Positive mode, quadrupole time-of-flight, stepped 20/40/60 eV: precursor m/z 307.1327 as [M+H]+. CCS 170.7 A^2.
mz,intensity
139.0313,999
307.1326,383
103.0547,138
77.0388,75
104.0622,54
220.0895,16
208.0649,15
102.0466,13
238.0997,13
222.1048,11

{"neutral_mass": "306.1247", "formula": "C15H19ClN4O", "groups": "alcohol, tertiary amine, benzene ring, pyrrolidine, aryl chloride", "smiles": "C1CN(Cc2ccc(Cl)c(C)c2)CC1(O)Cn1ccnn1", "name": "1-[(4-chloro-3-methylphenyl)methyl]-3-[(1H-1,2,3-triazol-1-yl)methyl]pyrrolidin-3-ol"}
